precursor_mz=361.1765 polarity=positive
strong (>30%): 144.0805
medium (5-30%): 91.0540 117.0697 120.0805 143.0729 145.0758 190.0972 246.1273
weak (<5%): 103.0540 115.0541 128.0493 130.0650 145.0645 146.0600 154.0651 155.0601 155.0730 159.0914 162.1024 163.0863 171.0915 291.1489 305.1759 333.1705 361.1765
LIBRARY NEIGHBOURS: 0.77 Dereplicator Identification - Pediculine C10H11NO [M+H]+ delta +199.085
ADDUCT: [M+H]+
FORMULA: C20H20N6O
FRAGMENTS: 144.0805 C10H10N+, 143.0729 C10H9N+, 120.0805 C8H10N+, 117.0697 C9H9+, 91.0540 C7H7+
DIAGNOSTIC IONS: 130.0650 = indolylmethyl (quinolinium), 91.0540 = benzyl/tropylium
SMILES: O=C(NCCc1c[nH]c2ccccc12)C(Cn1cnnn1)c1ccccc1
INSTRUMENT: Orbitrap ID-X
COLLISION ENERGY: NCE 15/20/60 merged
